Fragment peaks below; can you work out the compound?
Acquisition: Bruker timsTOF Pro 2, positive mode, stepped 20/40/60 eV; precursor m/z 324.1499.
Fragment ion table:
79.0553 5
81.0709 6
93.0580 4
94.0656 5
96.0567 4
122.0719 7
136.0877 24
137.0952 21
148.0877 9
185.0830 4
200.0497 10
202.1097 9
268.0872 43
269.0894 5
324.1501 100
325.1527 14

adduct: [M+H]+
formula: C14H21N5O2S
smiles: Cc1c(C2CC2)n[nH]c1NS(=O)(=O)c1cnn(C(C)(C)C)c1
